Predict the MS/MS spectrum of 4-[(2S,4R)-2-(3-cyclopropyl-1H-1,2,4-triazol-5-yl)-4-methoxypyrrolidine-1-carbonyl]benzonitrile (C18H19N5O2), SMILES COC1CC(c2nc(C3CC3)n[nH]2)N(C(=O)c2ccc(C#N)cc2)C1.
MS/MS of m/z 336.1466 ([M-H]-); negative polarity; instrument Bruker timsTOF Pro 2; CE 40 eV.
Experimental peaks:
Strong [over 30%]: 102.035 [C7H4N-] 127.030 [C8H3N2-] 146.072 [C8H8N3-]
Medium [5 to 30%]: 134.072 [C7H8N3-] 145.040 [C8H5N2O-] 158.072 [C9H8N3-] 173.083 [C9H9N4-] 178.098 [C9H12N3O-] 190.099 [C10H12N3O-] 201.078 [C10H9N4O-]
Weak [up to 5%]: 118.029 [C7H4NO-] 148.087 [C8H10N3-] 156.032 159.070 [C8H7N4-] 163.074 174.066 [C9H8N3O-] 175.075 [C11H11O2-] 183.056 [C11H7N2O-] 259.100 [C16H11N4-] 304.122 [C17H14N5O-]
Ion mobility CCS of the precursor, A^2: 184.2
